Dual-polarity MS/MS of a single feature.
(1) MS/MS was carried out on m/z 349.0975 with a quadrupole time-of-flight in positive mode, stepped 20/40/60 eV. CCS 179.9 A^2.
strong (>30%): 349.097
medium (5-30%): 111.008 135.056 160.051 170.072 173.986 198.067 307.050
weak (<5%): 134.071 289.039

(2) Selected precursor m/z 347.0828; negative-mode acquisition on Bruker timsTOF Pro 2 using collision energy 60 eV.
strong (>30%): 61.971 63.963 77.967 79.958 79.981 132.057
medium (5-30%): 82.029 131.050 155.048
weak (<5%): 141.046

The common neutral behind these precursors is 348.0902 from 349.0975 as [M+H]+, 348.0901 from 347.0828 as [M-H]-.
1. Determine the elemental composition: C15H16N4O4S
2. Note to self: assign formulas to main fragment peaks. from the [M-H]- precursor, 132.057 C7H6N3-, 79.981 H2NO2S-, 79.958 O3S-, 77.967 NO2S-, 63.963 O2S-
3. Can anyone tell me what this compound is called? N-(1-propyl-1H-1,3-benzodiazol-2-yl)-5-sulfamoylfuran-2-carboxamide
4. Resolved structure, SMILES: CCCn1c(NC(=O)c2ccc(S(N)(=O)=O)o2)nc2ccccc21
